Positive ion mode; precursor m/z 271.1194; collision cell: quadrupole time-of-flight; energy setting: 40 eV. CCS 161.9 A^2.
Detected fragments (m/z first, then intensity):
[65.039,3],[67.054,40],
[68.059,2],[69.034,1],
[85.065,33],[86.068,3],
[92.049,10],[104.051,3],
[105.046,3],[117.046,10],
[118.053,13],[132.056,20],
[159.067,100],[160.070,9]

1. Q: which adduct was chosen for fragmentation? [M+H]+
2. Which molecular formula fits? C14H14N4O2
3. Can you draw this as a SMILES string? c1cccc2[nH]nc(-c3noc(C4CCOCC4)n3)c12
4. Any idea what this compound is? 3-[5-(oxan-4-yl)-1,2,4-oxadiazol-3-yl]-1H-indazole
